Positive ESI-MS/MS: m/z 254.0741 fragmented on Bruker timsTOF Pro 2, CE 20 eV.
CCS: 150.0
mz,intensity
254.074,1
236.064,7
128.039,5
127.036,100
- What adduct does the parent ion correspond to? [M+H]+
- Formula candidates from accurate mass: C12H13FNO2P (+0.1 ppm), C11H9F2N3O2 (+2.1 ppm), C9H14F2NO3P (-4.4 ppm), C10H14ClF2NO2 (-5.1 ppm); 17 CHNOPSFCl formulas within 10 ppm
- Best-fit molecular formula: C11H9F2N3O2
- What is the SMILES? Cc1c(C(=O)O)nnn1Cc1ccc(F)cc1F
- What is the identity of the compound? 1-[(2,4-difluorophenyl)methyl]-5-methyl-1H-1,2,3-triazole-4-carboxylic acid
